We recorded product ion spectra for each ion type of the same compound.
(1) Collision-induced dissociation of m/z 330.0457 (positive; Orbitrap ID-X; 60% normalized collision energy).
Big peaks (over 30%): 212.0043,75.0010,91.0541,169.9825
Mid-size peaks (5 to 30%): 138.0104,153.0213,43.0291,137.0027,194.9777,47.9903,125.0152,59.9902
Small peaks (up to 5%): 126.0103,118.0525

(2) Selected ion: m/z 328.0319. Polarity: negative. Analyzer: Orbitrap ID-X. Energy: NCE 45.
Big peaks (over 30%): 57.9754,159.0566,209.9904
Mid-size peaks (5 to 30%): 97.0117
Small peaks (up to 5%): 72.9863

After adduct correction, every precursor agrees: 329.0384 from 330.0457 as [M+H]+; 329.0392 from 328.0319 as [M-H]-.
Formula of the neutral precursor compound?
C16H12ClN3OS
Determine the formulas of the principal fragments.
from the [M-H]- precursor, 209.9904 C8H5ClN3S-
Any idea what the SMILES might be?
O=C(Cc1ccccc1)Nc1nnc(-c2ccccc2Cl)s1
